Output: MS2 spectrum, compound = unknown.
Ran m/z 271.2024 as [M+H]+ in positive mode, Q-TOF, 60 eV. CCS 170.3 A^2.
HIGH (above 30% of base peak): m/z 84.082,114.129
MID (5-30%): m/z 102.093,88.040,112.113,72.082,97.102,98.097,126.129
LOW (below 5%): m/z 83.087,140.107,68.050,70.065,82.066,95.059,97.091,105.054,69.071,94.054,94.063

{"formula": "C14H26N2O3", "smiles": "C1(C)CC(C)CN(C(=O)CNC(CCC)C(=O)O)C1", "name": "2-{[2-(3,5-dimethylpiperidin-1-yl)-2-oxoethyl]amino}pentanoic acid"}
